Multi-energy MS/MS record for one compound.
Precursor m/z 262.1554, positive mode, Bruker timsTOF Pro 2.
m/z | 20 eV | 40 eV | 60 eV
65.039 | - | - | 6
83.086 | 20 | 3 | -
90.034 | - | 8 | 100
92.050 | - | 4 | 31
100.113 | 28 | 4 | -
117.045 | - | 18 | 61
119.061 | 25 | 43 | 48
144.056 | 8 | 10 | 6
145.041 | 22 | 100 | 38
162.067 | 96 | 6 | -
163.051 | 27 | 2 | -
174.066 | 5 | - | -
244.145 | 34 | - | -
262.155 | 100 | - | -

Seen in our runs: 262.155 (C14H20N3O2+) tops the low-energy scan, 90.034 (C6H4N+) tops the high-energy scan.
{"adduct": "[M+H]+", "formula": "C14H19N3O2", "smiles": "CC(C)CC(CO)NC(=O)c1nc2ccccc2[nH]1", "name": "N-(1-hydroxy-4-methylpentan-2-yl)-1H-1,3-benzodiazole-2-carboxamide"}
